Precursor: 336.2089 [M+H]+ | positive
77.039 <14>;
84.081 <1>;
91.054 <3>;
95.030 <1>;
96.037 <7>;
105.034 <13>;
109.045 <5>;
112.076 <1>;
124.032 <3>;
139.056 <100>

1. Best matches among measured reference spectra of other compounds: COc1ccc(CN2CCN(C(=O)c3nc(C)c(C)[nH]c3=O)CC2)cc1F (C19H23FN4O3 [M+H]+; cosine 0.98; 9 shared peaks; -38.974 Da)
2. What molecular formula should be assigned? C18H26FN3O2
3. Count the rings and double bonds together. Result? 7
4. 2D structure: COc1ccc(CN2CCN(C(=O)C3CCC(N)C3)CC2)cc1F
5. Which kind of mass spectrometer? Bruker timsTOF Pro 2
6. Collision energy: 60 eV
7. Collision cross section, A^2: 191.1
